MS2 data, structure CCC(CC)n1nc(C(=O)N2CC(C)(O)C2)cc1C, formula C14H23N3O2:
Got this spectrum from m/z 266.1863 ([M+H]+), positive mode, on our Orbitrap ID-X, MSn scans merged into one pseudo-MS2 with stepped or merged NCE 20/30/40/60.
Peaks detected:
109.0396 (100)(C5H5N2O+) 196.1081 (33)(C9H14N3O2+) 54.0338 (29)(C3H4N+) 127.0501 (18) 53.0386 (17)(C4H5+) 197.1284 (16) 179.1179 (14)(C10H15N2O+) 182.1540 (12)
